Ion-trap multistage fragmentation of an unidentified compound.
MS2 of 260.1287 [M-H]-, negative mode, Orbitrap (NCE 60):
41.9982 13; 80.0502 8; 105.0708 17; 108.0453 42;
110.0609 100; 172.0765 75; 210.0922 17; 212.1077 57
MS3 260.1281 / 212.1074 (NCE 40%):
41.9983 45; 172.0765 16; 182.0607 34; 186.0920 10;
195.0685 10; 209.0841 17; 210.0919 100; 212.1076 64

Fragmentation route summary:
C15H18NO3-, minus CH4O2 gives C14H14NO-
Q: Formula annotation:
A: C15H19NO3
Q: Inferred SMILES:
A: Cc1cc(C)cc(C(=O)N2CCCCC2C(=O)O)c1
Q: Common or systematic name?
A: 1-(3,5-DIMETHYLBENZOYL)PIPERIDINE-2-CARBOXYLIC ACID
